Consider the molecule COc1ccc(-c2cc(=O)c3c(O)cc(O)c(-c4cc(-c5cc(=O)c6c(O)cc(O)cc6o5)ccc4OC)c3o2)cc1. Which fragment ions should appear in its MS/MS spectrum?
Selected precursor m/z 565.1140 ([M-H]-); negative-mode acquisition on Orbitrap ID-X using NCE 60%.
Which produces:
• 65.0028 → 162
• 107.0134 → 208
• 117.0342 → 92 C8H5O-
• 151.0032 → 216 C7H3O4-
• 357.0385 → 138
• 371.0550 → 90 C22H11O6-
• 374.0419 → 1000
• 389.0651 → 93
• 398.0422 → 86 C23H10O7-
• 400.0219 → 85
• 401.0289 → 249
• 415.0441 → 107 C23H11O8-
• 501.0580 → 77 C30H13O8-
• 517.0556 → 207 C30H13O9-
• 518.0631 → 181 C30H14O9-
• 533.0844 → 93 C31H17O9-
